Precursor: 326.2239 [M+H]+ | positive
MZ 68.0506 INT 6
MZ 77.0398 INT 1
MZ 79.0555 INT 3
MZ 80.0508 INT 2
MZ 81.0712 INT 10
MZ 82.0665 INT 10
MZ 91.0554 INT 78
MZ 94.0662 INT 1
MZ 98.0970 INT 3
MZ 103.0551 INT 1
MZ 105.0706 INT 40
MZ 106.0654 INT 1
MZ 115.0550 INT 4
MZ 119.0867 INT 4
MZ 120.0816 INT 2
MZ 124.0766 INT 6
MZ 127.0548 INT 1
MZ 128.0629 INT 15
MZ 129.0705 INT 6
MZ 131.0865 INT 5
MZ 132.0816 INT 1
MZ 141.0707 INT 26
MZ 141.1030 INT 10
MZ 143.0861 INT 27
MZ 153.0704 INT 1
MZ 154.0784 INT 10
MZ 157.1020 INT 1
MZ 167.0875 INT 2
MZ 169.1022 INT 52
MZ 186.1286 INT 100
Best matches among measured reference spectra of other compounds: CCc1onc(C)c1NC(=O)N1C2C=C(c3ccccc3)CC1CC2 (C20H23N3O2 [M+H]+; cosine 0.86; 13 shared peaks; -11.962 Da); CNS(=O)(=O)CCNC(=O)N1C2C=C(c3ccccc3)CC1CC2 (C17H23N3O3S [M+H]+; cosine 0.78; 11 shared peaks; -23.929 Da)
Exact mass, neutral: 325.2154
Which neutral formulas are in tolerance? C18H32NO2P (-1.4 ppm), C12H29ClFN7 (+2.8 ppm), C14H29F2N3O3 (-3.3 ppm), C20H27N3O (+3.7 ppm), C16H33ClFNO2 (-5.4 ppm); 14 CHNOPSFCl formulas within 10 ppm
Based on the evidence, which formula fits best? C20H27N3O
Give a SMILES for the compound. NCC1CCC(NC(=O)N2C3C=C(c4ccccc4)CC2CC3)C1
Instrument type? Bruker timsTOF Pro 2
CE: 40 eV
